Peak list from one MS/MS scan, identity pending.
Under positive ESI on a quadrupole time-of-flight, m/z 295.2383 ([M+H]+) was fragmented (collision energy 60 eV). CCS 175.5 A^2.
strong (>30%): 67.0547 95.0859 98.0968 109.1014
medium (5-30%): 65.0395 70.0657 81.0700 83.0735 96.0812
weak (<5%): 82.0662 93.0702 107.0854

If [M+H]+ is correct, the neutral compound is 295.2383 - 1.0073 = 294.2310 Da.
Neutral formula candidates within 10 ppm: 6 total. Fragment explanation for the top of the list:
C17H30N2O2 +1.0 ppm, 100%
C10H30N8S -1.3 ppm, 43%
C10H27FN8O +6.2 ppm, 46%
Most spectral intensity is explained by C17H30N2O2; it sits at +1.0 ppm with RDBE 4.
Identify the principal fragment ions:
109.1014 C8H13+, loss of C9H18N2O2
98.0968 C6H12N+, loss of C11H19NO2
95.0859 C7H11+, loss of C10H20N2O2
70.0657 C4H8N+, loss of C13H23NO2
67.0547 C5H7+, loss of C12H24N2O2
Observed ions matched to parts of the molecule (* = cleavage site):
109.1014 *CC1CC2CCC1C2
98.0968 *C1CCN(C)CC1
95.0859 *C1CC2CCC1C2
67.0547 *C1CCC(*)C1
Correct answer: C1CC(N(CCO)C(=O)CC2CC3CCC2C3)CCN1C with formula C17H30N2O2
